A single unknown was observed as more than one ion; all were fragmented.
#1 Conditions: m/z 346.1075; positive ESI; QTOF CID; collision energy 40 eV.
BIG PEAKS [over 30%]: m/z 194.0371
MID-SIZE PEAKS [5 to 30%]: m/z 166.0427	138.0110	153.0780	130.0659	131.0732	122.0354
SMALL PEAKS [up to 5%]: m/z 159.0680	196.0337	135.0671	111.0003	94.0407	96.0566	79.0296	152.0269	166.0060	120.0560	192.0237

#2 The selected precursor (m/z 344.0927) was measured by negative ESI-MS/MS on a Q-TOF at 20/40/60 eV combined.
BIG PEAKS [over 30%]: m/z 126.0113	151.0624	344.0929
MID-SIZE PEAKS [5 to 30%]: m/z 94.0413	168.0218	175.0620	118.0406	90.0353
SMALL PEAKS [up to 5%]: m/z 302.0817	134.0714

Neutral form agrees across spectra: 345.1002 from 346.1075 as [M+H]+, 345.1000 from 344.0927 as [M-H]-.
- From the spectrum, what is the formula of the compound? C16H16ClN5O2
- Peak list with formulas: from the [M-H]- precursor, 175.0620 C8H7N4O-, 168.0218 C8H7ClNO-, 151.0624 C6H7N4O-, 126.0113 C6H5ClN-, 94.0413 C4H4N3-
- Structure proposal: C1C(=O)N(c2ccccc2Cl)CC1Nc1ccc(C(=O)NC)nn1
